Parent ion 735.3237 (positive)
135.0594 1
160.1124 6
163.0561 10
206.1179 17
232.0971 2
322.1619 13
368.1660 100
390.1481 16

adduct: [2M+H]+
formula: C22H22FNO3
fragments: 368.1660 C22H23FNO3+; 206.1179 C12H16NO2+; 160.1124 C11H14N+
name: 1-[2-(4-fluorophenyl)cyclopropanecarbonyl]-4-phenylpiperidine-4-carboxylic acid
smiles: c1ccccc1C1(C(=O)O)CCN(C(=O)C2CC2c2ccc(F)cc2)CC1
instrument: Bruker timsTOF Pro 2
collision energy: 20/40/60 eV combined
ccs: 262.9
